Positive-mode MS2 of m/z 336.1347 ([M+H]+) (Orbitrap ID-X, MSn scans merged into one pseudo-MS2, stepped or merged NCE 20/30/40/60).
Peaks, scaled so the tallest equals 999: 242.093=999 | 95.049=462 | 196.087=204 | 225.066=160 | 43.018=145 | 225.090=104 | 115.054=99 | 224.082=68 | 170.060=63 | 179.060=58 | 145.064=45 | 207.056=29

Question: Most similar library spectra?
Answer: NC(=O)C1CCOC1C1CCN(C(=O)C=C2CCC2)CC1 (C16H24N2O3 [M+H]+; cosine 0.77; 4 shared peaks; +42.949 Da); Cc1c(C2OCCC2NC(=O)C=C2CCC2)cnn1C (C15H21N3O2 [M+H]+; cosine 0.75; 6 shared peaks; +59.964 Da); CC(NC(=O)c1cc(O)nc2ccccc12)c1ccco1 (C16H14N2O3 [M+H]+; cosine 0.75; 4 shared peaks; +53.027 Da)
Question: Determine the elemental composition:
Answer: C19H17N3O3
Question: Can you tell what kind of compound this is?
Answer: Diazanaphthalenes / Benzodiazines
Question: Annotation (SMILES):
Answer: Cc1ccc(CNc2ncnc3ccc(-c4ccc(CO)o4)cc23)o1
